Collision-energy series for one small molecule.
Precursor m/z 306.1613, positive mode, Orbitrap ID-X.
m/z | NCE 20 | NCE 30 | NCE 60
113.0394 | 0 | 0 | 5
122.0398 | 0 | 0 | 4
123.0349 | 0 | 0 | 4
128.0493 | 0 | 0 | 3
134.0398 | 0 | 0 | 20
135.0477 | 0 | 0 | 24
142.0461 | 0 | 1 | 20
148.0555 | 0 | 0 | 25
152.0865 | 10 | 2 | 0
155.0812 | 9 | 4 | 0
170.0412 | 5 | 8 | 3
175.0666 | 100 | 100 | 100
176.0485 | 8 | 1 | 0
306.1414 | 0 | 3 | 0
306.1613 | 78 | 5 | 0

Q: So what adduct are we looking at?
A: [M+H]+
Q: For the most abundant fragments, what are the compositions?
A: 175.0666 C10H8FN2+
Q: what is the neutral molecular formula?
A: C16H20FN3O2
Q: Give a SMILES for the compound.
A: OCCC1COCCN1Cc1ccn(-c2cccc(F)c2)n1
